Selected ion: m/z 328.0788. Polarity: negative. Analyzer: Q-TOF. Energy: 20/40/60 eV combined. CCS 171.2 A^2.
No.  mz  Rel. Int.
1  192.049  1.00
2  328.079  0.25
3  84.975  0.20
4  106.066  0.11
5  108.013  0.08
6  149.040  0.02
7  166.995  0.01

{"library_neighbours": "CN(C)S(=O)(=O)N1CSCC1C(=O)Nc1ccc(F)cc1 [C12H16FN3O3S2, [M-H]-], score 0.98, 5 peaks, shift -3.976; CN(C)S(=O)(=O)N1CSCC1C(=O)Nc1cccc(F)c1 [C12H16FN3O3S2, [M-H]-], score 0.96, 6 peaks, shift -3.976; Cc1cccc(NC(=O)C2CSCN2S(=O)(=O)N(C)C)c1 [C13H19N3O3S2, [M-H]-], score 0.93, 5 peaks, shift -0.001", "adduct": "[M-H]-", "candidate_formulas": "C13H19N3O3S2 (-2.1 ppm), C15H14F3NO4 (-4.3 ppm), C16H13ClFN5 (+5.2 ppm), C10H20FN3O4S2 (-5.6 ppm), C11H16FN7S2 (-9.7 ppm); 68 CHNOPSFCl formulas within 10 ppm", "formula": "C13H19N3O3S2", "rdbe": "6", "smiles": "O=C(Nc1ccccc1C)C1CSCN1S(=O)(=O)N(C)C"}
